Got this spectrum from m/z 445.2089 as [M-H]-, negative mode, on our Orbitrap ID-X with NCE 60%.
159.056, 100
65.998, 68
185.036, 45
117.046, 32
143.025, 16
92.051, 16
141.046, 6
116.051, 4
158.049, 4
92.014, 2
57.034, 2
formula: C22H30N4O6
rdbe: 10
smiles: CC(C)(C)OC(=O)Nc1ccc(-c2cc(C(=O)NCCCCCCC(=O)NO)no2)cc1
